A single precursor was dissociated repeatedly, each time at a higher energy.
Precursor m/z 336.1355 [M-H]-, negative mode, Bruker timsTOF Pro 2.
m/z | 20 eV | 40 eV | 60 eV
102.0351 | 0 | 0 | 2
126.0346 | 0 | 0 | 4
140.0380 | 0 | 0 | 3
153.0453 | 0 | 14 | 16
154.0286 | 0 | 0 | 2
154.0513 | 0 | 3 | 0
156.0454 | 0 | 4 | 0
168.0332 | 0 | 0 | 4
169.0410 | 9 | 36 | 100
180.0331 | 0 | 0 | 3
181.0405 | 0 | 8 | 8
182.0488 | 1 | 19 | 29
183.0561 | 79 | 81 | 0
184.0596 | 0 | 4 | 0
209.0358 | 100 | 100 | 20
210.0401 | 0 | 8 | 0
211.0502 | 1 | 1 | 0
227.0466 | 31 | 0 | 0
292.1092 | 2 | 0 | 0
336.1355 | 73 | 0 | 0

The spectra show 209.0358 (C12H5N2O2-) as the strongest signal at low energy, with 169.0410 (C10H5N2O-) taking its place at high energy.
Neutral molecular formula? C19H19N3O3
SMILES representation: N#Cc1cn(CC(=O)N2CCOCC2C2CC2)c2ccccc2c1=O
